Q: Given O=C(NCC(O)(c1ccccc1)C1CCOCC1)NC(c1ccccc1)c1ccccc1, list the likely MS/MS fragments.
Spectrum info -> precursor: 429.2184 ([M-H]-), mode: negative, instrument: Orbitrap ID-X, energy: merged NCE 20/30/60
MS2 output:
[429.2171 (278) <C27H29N2O3-> / 246.1124 (505) <C14H16NO3-> / 239.1173 (54) <C15H15N2O-> / 220.1332 (670) <C13H18NO2-> / 208.0756 (452) <C14H10NO-> / 191.1066 (150) <C12H15O2-> / 189.0911 (66) <C12H13O2-> / 142.0865 (999) <C7H12NO2-> / 140.0708 (297) <C7H10NO2-> / 124.0756 (38) <C7H10NO-> / 112.0760 (199) <C6H10NO-> / 102.0342 (56) <C7H4N-> / 74.0241 (105) / 41.9980 (375) <CNO->]
